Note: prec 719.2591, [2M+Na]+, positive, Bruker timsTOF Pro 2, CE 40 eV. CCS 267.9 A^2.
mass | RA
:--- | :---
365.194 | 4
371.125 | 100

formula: C17H21ClN4O2
